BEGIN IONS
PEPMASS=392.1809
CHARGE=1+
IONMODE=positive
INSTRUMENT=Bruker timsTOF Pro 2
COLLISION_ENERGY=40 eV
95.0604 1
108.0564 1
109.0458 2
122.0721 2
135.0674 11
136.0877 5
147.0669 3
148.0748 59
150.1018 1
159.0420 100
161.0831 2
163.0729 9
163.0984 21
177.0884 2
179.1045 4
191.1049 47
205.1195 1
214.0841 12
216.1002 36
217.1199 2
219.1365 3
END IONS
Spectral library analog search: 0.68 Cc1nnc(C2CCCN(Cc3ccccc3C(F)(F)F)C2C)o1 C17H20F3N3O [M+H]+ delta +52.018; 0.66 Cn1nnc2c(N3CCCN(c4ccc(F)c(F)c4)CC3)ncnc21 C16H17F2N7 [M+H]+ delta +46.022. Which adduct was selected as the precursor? [M+H]+. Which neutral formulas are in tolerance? C18H20F3N7 (+1.0 ppm), C13H30ClN3O8 (+3.8 ppm), C13H26F4N5O2P (-6.1 ppm); 99 CHNOPSFCl formulas within 10 ppm. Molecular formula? C18H20F3N7. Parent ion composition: C18H21F3N7+. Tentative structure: Cn1nnc2c(N3CCCN(Cc4ccc(C(F)(F)F)cc4)CC3)ncnc21.
